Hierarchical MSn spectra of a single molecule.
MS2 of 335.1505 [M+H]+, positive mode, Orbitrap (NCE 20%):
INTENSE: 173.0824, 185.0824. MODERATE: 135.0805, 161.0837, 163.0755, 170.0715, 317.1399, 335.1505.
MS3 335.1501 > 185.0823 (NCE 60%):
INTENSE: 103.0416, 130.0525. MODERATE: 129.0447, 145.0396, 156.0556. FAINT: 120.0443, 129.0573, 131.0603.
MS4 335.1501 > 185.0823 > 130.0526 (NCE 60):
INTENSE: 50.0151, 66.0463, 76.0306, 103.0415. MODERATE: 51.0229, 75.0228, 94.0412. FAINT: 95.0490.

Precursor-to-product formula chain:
C19H19N4O2+ -(C9H10O2)-> C10H9N4+ -(C2H3N2)-> C8H6N2+
1. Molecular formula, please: C19H18N4O2
2. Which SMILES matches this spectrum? Cc1cc(C)cc(OCC(=O)NN=Cc2cnc3ccccc3n2)c1
3. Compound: 2-(3,5-dimethylphenoxy)-N'-(2-quinoxalinylmethylene)acetohydrazide
